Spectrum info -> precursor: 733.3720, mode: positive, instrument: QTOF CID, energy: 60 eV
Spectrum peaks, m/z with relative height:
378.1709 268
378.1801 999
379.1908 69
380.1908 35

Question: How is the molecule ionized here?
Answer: [2M+Na]+
Question: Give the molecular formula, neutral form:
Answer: C20H25N3O3
